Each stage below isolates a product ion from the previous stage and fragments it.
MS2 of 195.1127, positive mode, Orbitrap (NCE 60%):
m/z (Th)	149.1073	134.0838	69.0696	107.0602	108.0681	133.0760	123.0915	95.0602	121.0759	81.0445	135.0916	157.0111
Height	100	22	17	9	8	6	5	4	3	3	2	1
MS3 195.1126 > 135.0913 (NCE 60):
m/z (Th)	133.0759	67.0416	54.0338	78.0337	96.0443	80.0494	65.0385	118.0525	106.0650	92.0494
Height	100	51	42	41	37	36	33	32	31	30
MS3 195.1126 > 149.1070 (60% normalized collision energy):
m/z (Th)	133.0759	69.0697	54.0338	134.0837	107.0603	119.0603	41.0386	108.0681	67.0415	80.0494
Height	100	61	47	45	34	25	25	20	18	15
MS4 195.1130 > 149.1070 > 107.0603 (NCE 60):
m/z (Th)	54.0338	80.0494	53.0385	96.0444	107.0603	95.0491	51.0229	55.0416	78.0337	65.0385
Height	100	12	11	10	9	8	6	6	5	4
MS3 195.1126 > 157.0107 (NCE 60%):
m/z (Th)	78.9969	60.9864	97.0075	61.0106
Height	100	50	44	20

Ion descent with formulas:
C10H15N2O2+ -(C2H4O2)-> C8H11N2+
C10H15N2O2+ -(CH2O2)-> C9H13N2+ -(C3H6)-> C6H7N2+
- Note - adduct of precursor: [M+H]+
- What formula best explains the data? C10H14N2O2
- Which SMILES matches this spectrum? CC1CCCn2c(CC(=O)O)cnc21
